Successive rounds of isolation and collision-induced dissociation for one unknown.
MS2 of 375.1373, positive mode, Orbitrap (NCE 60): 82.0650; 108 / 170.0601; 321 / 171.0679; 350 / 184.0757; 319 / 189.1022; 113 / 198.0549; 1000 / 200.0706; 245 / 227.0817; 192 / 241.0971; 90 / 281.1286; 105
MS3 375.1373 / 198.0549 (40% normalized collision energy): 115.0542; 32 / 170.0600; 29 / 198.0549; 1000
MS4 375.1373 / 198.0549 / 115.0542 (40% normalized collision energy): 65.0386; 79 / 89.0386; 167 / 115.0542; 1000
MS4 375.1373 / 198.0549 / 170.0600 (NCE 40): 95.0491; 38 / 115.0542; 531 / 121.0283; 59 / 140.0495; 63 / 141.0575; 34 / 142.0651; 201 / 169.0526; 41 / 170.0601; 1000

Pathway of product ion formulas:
C19H23N2O4S+, minus C7H15NO2S gives C12H8NO2+, minus CO gives C11H8NO+
Question: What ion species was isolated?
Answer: [M+H]+
Question: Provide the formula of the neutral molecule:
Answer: C19H22N2O4S
Question: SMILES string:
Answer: CCS(=O)(=O)C1CCN(C(=O)c2cnccc2Oc2ccccc2)CC1
